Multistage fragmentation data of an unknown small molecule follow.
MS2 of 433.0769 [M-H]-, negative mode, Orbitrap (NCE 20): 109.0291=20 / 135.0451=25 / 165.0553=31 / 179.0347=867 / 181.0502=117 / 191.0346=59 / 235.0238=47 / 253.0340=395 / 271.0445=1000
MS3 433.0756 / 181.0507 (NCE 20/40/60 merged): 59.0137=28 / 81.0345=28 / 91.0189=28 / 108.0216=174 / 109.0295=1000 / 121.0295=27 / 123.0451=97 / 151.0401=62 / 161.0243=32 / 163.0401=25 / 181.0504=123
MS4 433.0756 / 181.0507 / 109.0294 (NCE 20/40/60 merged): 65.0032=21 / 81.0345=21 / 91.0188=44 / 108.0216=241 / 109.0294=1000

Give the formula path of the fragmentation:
C20H17O11-, minus C11H8O7 gives C9H9O4-, minus C3H4O2 gives C6H5O2-
formula: C20H18O11
np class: Shikimates and Phenylpropanoids; Phenylpropanoids (C6-C3)
smiles: O=C(C=Cc1ccc(O)c(O)c1)OC(C(=O)O)C(O)(Cc1ccc(O)c(O)c1)C(=O)O
name: Fukinolic acid
